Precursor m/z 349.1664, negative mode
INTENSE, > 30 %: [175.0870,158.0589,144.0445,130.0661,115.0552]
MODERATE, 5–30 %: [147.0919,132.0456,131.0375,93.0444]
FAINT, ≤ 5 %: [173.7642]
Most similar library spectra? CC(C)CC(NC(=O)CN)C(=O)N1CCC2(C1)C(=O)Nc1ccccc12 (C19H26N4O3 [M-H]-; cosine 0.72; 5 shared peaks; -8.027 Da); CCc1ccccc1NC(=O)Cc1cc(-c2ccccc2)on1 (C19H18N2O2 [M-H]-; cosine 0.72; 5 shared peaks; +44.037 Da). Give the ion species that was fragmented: [M-H]-. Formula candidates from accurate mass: C12H23F5N4O2 (-1.3 ppm), C20H22N4O2 (-1.7 ppm), C19H26O6 (+2.1 ppm), C13H22N10S (-3.7 ppm); 46 CHNOPSFCl formulas within 10 ppm. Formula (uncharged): C20H22N4O2. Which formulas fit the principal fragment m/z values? 175.0870 C10H11N2O-, 147.0919 C9H11N2-, 144.0445 C9H6NO-, 132.0456 C8H6NO-, 130.0661 C9H8N-, 115.0552 C9H7-, 93.0444 C5H5N2-. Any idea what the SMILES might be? O=C1Nc2ccccc2C1CCNC(=O)c1ccc(NCC2CC2)nc1. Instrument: Bruker timsTOF Pro 2. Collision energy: 60 eV. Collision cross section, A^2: 209.0.
